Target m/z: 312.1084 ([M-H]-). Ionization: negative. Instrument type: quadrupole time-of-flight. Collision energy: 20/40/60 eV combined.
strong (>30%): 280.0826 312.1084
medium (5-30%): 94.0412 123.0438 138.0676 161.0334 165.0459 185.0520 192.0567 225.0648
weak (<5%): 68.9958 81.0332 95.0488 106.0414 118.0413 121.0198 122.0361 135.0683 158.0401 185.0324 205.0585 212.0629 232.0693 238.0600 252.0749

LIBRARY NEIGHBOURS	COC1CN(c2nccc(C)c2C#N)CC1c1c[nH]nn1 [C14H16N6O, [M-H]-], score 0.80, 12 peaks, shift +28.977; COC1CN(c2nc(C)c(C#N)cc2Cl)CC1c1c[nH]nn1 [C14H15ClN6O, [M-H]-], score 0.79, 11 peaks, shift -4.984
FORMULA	C13H14F3N5O
NEUTRAL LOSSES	CH4O (methanol) to 280.0826
SMILES	COC1CN(c2ncccc2C(F)(F)F)CC1c1c[nH]nn1
